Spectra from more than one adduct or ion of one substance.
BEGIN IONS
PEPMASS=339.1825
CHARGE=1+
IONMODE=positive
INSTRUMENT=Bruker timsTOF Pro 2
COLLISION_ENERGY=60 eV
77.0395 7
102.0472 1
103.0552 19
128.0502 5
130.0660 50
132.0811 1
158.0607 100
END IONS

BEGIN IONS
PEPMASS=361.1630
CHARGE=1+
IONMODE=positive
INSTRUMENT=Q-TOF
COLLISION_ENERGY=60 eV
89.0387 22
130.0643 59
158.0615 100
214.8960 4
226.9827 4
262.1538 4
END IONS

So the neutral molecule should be 338.1752 from 339.1825 as [M+H]+, 338.1738 from 361.1630 as [M+Na]+.
1. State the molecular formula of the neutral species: C19H22N4O2
2. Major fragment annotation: from the [M+H]+ precursor, 158.0607 C10H8NO+; 130.0660 C9H8N+; 128.0502 C9H6N+; 77.0395 C6H5+
3. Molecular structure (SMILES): Cc1nc(C2(NC(=O)c3cn(C)c4ccccc34)CCCCC2)no1
